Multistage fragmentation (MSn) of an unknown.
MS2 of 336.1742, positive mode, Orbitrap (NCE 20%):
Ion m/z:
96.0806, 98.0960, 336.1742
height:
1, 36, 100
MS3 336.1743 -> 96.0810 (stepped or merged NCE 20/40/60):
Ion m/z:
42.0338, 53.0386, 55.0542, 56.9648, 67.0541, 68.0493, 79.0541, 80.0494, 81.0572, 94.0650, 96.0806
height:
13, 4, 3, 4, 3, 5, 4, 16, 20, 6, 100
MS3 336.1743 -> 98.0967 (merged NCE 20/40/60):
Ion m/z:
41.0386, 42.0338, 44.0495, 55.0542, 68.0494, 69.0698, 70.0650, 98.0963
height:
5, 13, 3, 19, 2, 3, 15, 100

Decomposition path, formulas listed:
C17H26N3O2S+ -(C11H16N2O2S)-> C6H10N+
C17H26N3O2S+ -(C11H14N2O2S)-> C6H12N+
ADDUCT: [M+H]+
FORMULA: C17H25N3O2S
NAME: naratriptan
SMILES: c1cc(CCS(=O)(=O)NC)cc2c(C3CCN(C)CC3)c[nH]c12
